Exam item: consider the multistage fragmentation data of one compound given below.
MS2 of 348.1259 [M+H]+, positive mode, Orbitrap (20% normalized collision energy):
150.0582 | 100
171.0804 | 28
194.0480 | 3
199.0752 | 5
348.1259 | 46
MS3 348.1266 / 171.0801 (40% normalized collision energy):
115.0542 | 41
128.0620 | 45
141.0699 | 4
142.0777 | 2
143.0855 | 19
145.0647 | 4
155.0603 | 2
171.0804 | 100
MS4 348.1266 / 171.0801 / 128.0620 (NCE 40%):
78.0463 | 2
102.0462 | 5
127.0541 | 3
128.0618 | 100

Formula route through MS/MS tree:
C18H22NO4S+, minus C6H11NO3S gives C12H11O+, minus C2H3O gives C10H8+
{"formula": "C18H21NO4S", "smiles": "CS(=O)(=O)C1CCN(C(=O)Cc2coc3cc4c(cc23)CCC4)C1"}
